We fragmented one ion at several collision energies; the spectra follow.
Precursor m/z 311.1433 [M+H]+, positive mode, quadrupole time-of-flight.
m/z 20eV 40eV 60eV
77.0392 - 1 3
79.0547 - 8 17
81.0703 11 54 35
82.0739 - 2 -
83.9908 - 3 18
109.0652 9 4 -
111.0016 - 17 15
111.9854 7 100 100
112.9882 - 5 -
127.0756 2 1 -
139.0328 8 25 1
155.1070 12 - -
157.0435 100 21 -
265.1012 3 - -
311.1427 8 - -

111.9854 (C4H2NOS+) becomes the base peak at high energy, while 157.0435 (C6H9N2OS+) holds that role at low energy.
{"fragments": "157.0435 C6H9N2OS+, 155.1070 C9H15O2+, 139.0328 C6H7N2S+, 111.9854 C4H2NOS+, 111.0016 C4H3N2S+, 83.9908 C3H2NS+, 81.0703 C6H9+, 79.0547 C6H7+", "formula": "C15H22N2O3S", "smiles": "CCOC(=O)C1CCC(N(CC)C(=O)c2cscn2)CC1"}
